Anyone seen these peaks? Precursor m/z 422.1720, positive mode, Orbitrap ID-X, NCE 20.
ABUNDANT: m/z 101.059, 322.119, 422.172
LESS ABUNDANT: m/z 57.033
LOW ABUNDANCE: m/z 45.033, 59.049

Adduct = [M+H]+
Neutral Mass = 421.1638
Precursor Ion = C23H24N3O5+
Formula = C23H23N3O5
Smiles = O=c1nc(OCC2COCCO2)cc2n1CCc1cc(OCc3ccccn3)ccc1-2
Name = GPR84 antagonist 8
